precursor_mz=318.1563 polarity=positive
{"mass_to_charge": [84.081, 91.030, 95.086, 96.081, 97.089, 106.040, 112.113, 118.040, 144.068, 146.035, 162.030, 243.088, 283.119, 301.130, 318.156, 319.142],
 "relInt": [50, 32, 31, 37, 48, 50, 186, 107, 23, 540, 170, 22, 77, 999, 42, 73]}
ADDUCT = [M+H]+
FORMULA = C15H19N5O3
FRAGMENTS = 301.130 C15H17N4O3+, 146.035 C7H4N3O+, 112.113 C7H14N+
SMILES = CC(C)(O)C1CCCN1C(=O)c1ccnc2c(C(N)=O)cnn12
INSTRUMENT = Bruker timsTOF Pro 2
COLLISION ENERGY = stepped 20/40/60 eV
CCS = 174.1
